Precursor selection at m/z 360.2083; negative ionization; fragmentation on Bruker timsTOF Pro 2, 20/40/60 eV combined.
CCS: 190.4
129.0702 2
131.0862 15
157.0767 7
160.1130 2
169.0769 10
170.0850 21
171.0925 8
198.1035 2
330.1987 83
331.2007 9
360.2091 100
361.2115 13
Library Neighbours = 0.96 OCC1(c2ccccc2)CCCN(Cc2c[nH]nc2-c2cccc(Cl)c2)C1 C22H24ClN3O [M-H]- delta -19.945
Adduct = [M-H]-
Candidate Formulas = C23H27N3O (+0.5 ppm), C15H28F5N3O (+0.9 ppm), C10H26F3N9O2 (-1.6 ppm), C10H29F2N9OS (-7.8 ppm), C14H30F3N3O4 (-9.0 ppm); 28 CHNOPSFCl formulas within 10 ppm
Formula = C23H27N3O
Fragments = 330.1987 C22H24N3-, 170.0850 C11H10N2-, 131.0862 C10H11-
Smiles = Cc1cccc(-c2[nH]ncc2CN2CCCC(CO)(c3ccccc3)C2)c1
